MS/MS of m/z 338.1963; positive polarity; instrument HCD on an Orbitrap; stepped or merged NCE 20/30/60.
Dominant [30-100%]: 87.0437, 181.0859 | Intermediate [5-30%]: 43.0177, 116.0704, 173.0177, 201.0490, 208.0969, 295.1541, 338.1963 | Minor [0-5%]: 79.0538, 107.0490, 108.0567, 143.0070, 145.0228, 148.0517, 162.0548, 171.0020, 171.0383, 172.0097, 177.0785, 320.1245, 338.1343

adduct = [M+H]+
candidate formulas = C18H27NO5 (+0.3 ppm), C19H31NS2 (-2.3 ppm), C12H28N5O4P (+3.4 ppm), C19H23N5O (-3.7 ppm), C11H24FN7O4 (+4.9 ppm); 13 CHNOPSFCl formulas within 5 ppm
formula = C18H27NO5
fragments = 295.1541 C16H23O5+, 181.0859 C10H13O3+, 116.0704 C5H10NO2+, 87.0437 C4H7O2+, 43.0177 C2H3O+
smiles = COc1cc(C2NCCC3(OCCO3)C2(C)C)cc(OC)c1OC
